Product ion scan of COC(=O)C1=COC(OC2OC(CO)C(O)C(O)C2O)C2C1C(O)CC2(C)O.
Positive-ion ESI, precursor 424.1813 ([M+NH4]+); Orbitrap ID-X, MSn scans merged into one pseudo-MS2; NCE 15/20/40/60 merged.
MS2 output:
    {45.0335, 42} "C2H5O+"
    {77.0385, 26} "C6H5+"
    {89.0597, 38} "C4H9O2+"
    {91.0542, 22} "C7H7+"
    {93.0698, 18} "C7H9+"
    {103.0542, 36} "C8H7+"
    {121.0647, 42} "C8H9O+"
    {131.0492, 66} "C9H7O+"
    {133.0859, 19} "C6H13O3+"
    {149.0597, 63} "C9H9O2+"
    {159.0441, 54} "C10H7O2+"
    {177.0548, 55} "C10H9O3+"
    {191.0704, 100} "C11H11O3+"
    {209.0810, 64} "C11H13O4+"
    {227.0917, 39} "C11H15O5+"
    {239.1491, 38}
